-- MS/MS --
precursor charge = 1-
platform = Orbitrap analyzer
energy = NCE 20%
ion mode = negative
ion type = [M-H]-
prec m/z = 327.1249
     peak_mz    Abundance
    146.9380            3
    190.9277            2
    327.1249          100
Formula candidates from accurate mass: C20H16N4O (-0.7 ppm), C12H20N6O3S (+1.3 ppm), C14H21ClF4N2 (-2.3 ppm); 27 CHNOPSFCl formulas within 5 ppm. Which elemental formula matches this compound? C20H16N4O.
